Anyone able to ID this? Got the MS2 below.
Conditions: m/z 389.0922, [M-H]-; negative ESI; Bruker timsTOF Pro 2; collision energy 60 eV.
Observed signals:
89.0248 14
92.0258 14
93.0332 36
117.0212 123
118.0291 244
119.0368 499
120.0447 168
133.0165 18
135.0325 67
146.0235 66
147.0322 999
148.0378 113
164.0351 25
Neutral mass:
390.0998
Elemental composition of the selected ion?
C17H17N4O5S-
Which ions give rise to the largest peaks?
120.0447 C7H6NO-, 118.0291 C7H4NO-, 93.0332 C6H5O-
Write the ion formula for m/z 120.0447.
C7H6NO-
Anyone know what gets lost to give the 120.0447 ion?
C10H11N3O4S
Q: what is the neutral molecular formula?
C17H18N4O5S
RDBE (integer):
11
Groups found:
lactam; sulfonamide; benzene ring; pyrimidine
Structure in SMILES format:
CCn1cnc2c(c1=O)CCN(S(=O)(=O)c1ccc3c(c1)NC(=O)CO3)C2
